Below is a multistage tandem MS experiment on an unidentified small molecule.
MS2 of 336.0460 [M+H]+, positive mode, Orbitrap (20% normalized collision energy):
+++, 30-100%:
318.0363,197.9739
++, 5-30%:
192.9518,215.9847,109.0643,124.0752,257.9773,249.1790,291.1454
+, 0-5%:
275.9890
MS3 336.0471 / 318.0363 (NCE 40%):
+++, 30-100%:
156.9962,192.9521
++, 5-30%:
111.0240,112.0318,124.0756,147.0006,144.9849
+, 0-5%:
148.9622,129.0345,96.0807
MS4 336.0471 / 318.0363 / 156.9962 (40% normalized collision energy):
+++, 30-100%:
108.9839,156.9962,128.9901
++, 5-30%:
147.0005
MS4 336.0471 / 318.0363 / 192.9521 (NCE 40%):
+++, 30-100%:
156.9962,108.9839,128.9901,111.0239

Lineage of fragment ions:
C13H16ClFNO4S+, minus H2O gives C13H14ClFNO3S+, minus C7H11NO gives C6H3ClFO2S+
{"formula": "C13H15ClFNO4S", "smiles": "O=C(O)CCC1CCCN1S(=O)(=O)c1cc(F)ccc1Cl"}
